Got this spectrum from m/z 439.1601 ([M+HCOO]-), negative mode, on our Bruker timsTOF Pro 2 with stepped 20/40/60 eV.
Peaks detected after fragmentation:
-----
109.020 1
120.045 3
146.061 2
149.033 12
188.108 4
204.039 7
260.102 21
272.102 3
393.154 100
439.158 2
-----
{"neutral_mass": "394.1617", "formula": "C19H21F3N4O2", "groups": "amide, benzene ring, piperidine, pyrazole, trifluoromethyl", "name": "1-benzoyl-N-{[1-methyl-3-(trifluoromethyl)-1H-pyrazol-4-yl]methyl}piperidine-3-carboxamide", "smiles": "Cn1cc(CNC(=O)C2CCCN(C(=O)c3ccccc3)C2)c(C(F)(F)F)n1"}
